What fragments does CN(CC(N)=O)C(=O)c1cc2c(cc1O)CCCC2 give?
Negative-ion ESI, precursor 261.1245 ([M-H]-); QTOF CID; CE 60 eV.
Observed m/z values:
{"peak_list": [[88.040,0.029],[116.053,0.029],[118.030,0.033,"C7H4NO-"],[119.050,0.746,"C8H7O-"],[133.065,0.025,"C9H9O-"],[144.045,0.693,"C9H6NO-"],[144.051,0.196],[145.066,0.797,"C10H9O-"],[146.074,0.020,"C10H10O-"],[147.081,0.484,"C10H11O-"],[156.044,0.125,"C10H6NO-"],[170.062,0.075,"C11H8NO-"],[172.077,1.000,"C11H10NO-"]]}
CCS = 164.1
